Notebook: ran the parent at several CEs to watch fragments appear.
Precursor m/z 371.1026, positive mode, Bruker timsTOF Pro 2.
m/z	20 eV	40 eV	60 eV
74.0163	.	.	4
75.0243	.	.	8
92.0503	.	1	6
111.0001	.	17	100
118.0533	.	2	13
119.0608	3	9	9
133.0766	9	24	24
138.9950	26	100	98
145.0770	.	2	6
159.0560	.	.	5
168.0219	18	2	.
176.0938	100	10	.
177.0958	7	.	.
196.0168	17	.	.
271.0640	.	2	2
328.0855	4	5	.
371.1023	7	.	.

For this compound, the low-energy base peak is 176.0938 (C8H10N5+) and the high-energy base peak is 111.0001 (C6H4Cl+).
Ion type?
[M+H]+
What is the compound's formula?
C17H15ClN6O2
Any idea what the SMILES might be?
Cn1nnnc1-c1cccc(NC(=O)CNC(=O)c2cccc(Cl)c2)c1
